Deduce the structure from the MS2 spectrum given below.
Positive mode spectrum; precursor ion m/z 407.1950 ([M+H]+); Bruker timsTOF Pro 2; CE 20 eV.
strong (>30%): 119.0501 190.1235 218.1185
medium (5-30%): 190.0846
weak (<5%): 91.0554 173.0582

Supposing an [M+H]+ ion, M works out to 407.1950 - 1.0073 = 406.1877 Da.
Accurate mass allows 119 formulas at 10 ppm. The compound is C22H25F3N2O2 (+2.2 ppm, 10 rings plus double bonds).
Going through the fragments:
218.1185 C13H16NO2+, loss of C9H10F3N
190.0846 C9H11F3N+, loss of C13H15NO2
These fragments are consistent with 3-methyl-2-[(2-methylphenyl)formamido]-N-{2-[4-(trifluoromethyl)phenyl]ethyl}butanamide, C22H25F3N2O2 (Cc1ccccc1C(=O)NC(C(=O)NCCc1ccc(C(F)(F)F)cc1)C(C)C).
